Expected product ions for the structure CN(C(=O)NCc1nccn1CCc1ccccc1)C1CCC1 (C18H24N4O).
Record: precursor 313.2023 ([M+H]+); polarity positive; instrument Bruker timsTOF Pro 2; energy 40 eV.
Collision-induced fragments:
77.039 | 3 <C6H5+>; 79.055 | 4 <C6H7+>; 103.055 | 4 <C8H7+>; 105.070 | 100 <C8H9+>; 170.084 | 2 <C11H10N2+>; 185.108 | 37 <C12H13N2+>
228.114 | 19 <C13H14N3O+>
CCS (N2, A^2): 173.0
